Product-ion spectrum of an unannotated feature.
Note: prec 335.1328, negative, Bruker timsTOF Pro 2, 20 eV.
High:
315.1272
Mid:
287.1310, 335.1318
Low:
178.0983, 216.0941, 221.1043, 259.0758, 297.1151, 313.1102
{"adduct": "[M-H]-", "neutral_mass": "336.1398", "precursor_ion": "C16H17F2N4O2-", "fragments": "315.1272 C16H16FN4O2-; 297.1151 C16H14FN4O-; 287.1310 C15H16FN4O-", "neutral_losses": "FH (hydrogen fluoride) to 315.1272", "formula": "C16H18F2N4O2", "rdbe": "9", "groups": "amide, methoxy, benzene ring, piperidine, aryl fluoride", "smiles": "COCc1n[nH]c(C2CCCCN2C(=O)c2cc(F)ccc2F)n1"}
